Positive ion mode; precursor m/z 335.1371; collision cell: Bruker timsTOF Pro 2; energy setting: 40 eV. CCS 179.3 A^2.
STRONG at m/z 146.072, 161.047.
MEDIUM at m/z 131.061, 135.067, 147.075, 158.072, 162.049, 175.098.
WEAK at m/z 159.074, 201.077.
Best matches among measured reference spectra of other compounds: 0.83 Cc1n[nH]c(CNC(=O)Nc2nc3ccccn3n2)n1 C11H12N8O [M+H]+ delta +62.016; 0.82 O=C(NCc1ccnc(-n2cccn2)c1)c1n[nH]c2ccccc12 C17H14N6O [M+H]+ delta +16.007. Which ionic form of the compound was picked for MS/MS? [M+H]+. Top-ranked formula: C16H14N8O. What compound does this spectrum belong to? 3-[(4-phenyl-4H-1,2,4-triazol-3-yl)methyl]-1-{[1,2,4]triazolo[1,5-a]pyridin-2-yl}urea. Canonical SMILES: O=C(NCc1nncn1-c1ccccc1)Nc1nc2ccccn2n1.
